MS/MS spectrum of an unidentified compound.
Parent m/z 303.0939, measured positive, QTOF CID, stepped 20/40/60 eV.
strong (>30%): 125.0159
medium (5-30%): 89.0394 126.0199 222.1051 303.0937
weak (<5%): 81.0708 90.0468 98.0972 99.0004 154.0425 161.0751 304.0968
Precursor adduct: [M+H]+
Formula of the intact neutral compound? C13H19ClN2O2S
Identity: N-[2-(aminomethyl)cyclopentyl]-1-(2-chlorophenyl)methanesulfonamide
Can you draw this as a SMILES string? C1CC(CN)C(NS(=O)(=O)Cc2ccccc2Cl)C1
